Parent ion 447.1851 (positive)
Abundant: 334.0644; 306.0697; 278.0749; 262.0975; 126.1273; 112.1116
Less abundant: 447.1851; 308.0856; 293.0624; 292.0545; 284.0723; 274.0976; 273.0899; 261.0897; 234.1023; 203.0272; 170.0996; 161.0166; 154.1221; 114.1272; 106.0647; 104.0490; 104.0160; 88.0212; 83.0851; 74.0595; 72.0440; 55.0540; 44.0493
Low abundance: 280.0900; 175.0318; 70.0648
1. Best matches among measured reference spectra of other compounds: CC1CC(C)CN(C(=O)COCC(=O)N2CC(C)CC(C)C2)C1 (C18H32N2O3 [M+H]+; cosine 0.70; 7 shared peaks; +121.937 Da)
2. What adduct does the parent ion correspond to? [M+H]+
3. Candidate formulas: C25H26N4O2S (+0.4 ppm), C17H27F5N4O2S (+0.8 ppm), C27H27ClN2O2 (+3.8 ppm), C17H25ClF2N8O2 (+4.7 ppm); 102 CHNOPSFCl formulas within 5 ppm
4. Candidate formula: C25H26N4O2S
5. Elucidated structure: c1(C2N=C3c4ccccc4N=C(SCC(=O)N(C)C4CCCCC4)N3C2=O)ccccc1
6. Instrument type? Orbitrap ID-X
7. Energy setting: NCE 45
